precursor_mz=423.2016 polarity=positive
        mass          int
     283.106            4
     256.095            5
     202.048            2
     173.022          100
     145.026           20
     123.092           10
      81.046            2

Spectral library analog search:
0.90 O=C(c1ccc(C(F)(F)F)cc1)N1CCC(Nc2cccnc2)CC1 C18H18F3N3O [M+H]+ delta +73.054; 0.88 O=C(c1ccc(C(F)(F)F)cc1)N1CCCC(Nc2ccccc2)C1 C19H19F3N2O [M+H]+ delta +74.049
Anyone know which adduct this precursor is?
[M+H]+
Formulas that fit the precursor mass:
C21H25F3N4O2 (+3.2 ppm), C19H35Cl2F3O2 (-5.4 ppm), C13H27ClN10O4 (+9.0 ppm); 133 CHNOPSFCl formulas within 10 ppm
Q: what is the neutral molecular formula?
C21H25F3N4O2
Peak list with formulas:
173.022 C8H4F3O+; 145.026 C7H4F3+; 123.092 C7H11N2+
Which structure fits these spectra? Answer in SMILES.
CC(CNC(=O)C1CCN(C(=O)c2ccc(C(F)(F)F)cc2)CC1)Cn1cccn1
Name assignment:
N-[2-methyl-3-(1H-pyrazol-1-yl)propyl]-1-[4-(trifluoromethyl)benzoyl]piperidine-4-carboxamide
Which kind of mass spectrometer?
Bruker timsTOF Pro 2
Energy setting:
60 eV
Collision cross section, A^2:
192.3
